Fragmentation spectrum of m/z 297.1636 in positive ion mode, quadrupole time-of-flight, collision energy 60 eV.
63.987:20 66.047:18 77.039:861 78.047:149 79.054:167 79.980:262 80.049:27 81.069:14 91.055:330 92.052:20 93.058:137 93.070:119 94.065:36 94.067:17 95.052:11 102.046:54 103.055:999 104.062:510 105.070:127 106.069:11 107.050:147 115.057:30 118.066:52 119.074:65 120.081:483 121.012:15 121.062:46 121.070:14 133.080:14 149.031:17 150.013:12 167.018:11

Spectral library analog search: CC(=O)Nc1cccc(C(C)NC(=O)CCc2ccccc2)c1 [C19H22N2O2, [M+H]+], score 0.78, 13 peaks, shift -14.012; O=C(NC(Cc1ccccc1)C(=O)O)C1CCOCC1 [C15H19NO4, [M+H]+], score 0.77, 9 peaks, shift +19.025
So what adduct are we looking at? [M+H]+
Molecular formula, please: C15H24N2O2S
Q: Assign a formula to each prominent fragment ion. 104.062 C8H8+; 103.055 C8H7+; 77.039 C6H5+
Key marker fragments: 91.055 = benzyl/tropylium; 77.039 = phenyl
Functional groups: secondary amine, sulfonamide, benzene ring
Candidate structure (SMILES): CC(C)C(NCCc1ccc(S(N)(=O)=O)cc1)C1CC1
Name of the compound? 4-{2-[(1-cyclopropyl-2-methylpropyl)amino]ethyl}benzene-1-sulfonamide
